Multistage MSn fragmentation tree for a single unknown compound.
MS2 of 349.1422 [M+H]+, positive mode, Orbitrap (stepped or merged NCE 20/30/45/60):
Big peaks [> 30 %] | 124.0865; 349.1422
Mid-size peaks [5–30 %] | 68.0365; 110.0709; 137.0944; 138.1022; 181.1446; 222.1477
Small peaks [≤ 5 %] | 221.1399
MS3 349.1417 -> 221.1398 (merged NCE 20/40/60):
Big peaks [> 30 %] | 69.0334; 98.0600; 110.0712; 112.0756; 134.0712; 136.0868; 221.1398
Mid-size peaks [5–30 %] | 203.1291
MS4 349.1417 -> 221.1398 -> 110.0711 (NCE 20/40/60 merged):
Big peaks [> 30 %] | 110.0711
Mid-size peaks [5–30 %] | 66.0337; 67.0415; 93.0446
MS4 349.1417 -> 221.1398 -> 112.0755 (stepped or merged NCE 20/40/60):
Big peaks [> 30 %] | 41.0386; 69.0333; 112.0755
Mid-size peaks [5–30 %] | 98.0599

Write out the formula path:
C17H22ClN4O2+ -(C6H5ClO)-> C11H17N4O+ -(C6H9NO)-> C5H8N3+
C17H22ClN4O2+ -(C6H5ClO)-> C11H17N4O+ -(C5H7N3)-> C6H10NO+
FORMULA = C17H21ClN4O2
SMILES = C1CN(C(=O)COc2ccc(Cl)cc2)CCN1c1nccn1CC
